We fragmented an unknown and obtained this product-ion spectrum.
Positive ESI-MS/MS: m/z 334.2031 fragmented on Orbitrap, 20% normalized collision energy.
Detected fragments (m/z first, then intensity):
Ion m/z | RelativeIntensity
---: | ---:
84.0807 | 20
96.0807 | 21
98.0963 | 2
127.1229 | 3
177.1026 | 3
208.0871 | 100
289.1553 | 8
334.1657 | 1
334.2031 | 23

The [M+H]+ assignment implies a neutral mass of 334.2031 - 1.0073 = 333.1958 Da.
9 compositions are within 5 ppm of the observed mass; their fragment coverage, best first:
C20H23N5 +1.4 ppm, 93%
C12H27N7O2S +3.4 ppm, 93%
C12H24F5N5 +1.9 ppm, 80%
C19H28ClN3 -4.1 ppm, 31%
Parsimony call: C20H23N5 (+1.4 ppm, RDBE 12) beats C12H27N7O2S, which covers the fragments equally but needs more heteroatom kinds.
Identify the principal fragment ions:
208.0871 C13H10N3+, loss of C7H14N2
96.0807 C6H10N+, loss of C14H14N4
84.0807 C5H10N+, loss of C15H14N4
Fragment-to-structure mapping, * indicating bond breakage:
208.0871 *c1nc(-c2cccnc2)nc2ccccc12
96.0807 *CC1CCN(C)C1
84.0807 *C1CCN(C)C1
The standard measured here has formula C20H23N5 and structure C1CN(C)CC1CN(C)c1nc(-c2cccnc2)nc2ccccc12.
